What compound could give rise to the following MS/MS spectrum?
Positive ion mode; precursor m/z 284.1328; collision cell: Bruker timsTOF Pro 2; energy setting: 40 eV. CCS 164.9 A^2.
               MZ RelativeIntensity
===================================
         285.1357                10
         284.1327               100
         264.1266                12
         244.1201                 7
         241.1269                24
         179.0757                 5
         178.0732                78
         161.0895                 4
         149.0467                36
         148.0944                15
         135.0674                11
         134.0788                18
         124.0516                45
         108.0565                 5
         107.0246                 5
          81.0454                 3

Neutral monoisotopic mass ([M+H]+): 284.1328 - 1.0073 = 283.1255 Da
10 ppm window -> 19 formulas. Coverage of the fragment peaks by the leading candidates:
C12H15F2N5O +3.7 ppm, 94%
C11H19F2NO5 +8.5 ppm, 68%
C11H17N5O4 -8.9 ppm, 68%
The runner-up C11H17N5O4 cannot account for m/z 264.1266, which C12H15F2N5O explains as C12H15FN5O+.
Given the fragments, C12H15F2N5O is the most plausible formula (+3.7 ppm; RDBE 7).
Major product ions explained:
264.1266 C12H15FN5O+, loss of hydrogen fluoride (FH)
244.1201 C12H14N5O+, loss of F2H2
178.0732 C7H8N5O+, loss of C5H8F2
149.0467 C6H5N4O+, loss of C6H11F2N
134.0788 C6H10F2N+, loss of C6H6N4O
Best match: CC1CN(c2nc3c(cnn3C)c(=O)[nH]2)CCC1(F)F [C12H15F2N5O]
